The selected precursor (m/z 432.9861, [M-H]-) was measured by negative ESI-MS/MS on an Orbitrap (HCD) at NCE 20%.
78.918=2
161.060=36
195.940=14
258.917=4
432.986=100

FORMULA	C18H15BrN2O4S
FRAGMENTS	258.917 C7H4BrN2O2S-; 161.060 C10H9O2-
SMILES	c1c(Br)cc(S(=O)(=O)NC(=O)C2COc3cc(C)c(C)cc32)cc1C#N
